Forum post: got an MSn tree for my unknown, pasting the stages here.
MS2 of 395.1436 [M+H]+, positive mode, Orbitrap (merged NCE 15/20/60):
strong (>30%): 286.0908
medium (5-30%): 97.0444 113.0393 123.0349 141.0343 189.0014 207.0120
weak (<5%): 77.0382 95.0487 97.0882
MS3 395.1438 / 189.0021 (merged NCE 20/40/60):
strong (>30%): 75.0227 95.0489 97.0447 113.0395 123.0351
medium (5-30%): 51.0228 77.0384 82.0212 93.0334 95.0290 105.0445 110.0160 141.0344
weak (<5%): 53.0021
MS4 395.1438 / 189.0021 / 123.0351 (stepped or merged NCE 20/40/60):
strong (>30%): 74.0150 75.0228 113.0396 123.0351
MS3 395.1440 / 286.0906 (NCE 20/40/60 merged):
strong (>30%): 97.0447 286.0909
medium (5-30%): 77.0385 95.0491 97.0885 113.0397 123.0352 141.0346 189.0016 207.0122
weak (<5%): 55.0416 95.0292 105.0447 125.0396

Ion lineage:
C19H24FN2O4S+, minus C12H18N2O gives C7H6FO3S+
C19H24FN2O4S+, minus C6H7NO gives C13H17FNO3S+
Anyone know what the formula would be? C19H23FN2O4S. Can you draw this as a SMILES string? COc1ccc(F)cc1S(=O)(=O)N1CCC(COc2ncccc2C)CC1.
